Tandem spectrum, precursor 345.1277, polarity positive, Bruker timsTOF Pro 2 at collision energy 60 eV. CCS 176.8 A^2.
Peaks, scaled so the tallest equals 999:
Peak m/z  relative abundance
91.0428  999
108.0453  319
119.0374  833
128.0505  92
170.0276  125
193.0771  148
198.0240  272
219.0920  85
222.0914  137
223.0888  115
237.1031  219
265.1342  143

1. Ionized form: [M+H]+
2. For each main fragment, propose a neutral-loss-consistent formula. 265.1342 C17H17N2O+; 237.1031 C15H13N2O+; 223.0888 C11H15N2OS+; 222.0914 C15H12NO+; 193.0771 C13H9N2+; 170.0276 C7H8NO2S+; 119.0374 C7H5NO+; 91.0428 C6H5N+
3. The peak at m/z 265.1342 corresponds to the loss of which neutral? CH4O2S
4. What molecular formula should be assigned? C18H20N2O3S
5. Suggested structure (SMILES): O=C(c1cccc(NS(C)(=O)=O)c1)N1CCC(C)c2ccccc21
